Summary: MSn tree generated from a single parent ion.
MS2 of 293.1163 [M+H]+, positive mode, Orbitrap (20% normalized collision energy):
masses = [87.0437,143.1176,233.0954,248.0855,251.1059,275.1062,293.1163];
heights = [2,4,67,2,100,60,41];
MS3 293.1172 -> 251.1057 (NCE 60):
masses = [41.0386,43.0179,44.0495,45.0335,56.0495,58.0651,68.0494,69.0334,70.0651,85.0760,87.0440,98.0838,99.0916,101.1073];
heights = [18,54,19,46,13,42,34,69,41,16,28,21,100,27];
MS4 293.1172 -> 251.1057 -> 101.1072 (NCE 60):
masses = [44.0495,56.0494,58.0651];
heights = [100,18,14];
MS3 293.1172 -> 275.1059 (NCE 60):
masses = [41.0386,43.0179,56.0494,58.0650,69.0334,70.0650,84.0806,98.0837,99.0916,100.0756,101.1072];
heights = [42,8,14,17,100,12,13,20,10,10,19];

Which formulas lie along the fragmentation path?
C11H21N2O5S+ -(C2H2O)-> C9H19N2O4S+ -(C4H6O4S)-> C5H13N2+
C11H21N2O5S+ -(H2O)-> C11H19N2O4S+
1. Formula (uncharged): C11H20N2O5S
2. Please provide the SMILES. N1(C(C)=O)CCCN(S(=O)(=O)CCCC(=O)O)CC1
